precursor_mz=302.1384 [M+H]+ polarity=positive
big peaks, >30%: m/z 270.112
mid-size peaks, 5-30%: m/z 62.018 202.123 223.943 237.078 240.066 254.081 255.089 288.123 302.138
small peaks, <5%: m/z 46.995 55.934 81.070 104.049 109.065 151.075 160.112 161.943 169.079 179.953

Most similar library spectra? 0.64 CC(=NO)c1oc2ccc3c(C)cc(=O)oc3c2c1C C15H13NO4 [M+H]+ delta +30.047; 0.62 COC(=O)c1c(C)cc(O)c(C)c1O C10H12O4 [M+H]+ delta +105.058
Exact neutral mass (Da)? 301.1314
Suggest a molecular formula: C17H19NO4
What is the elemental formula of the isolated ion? C17H20NO4+
SMILES: c1(O)cc(C(C)(C)C)n(-c2ccccc2)c(=O)c1C(=O)OC
Instrument: Orbitrap ID-X
CE: stepped or merged NCE 20/30/60
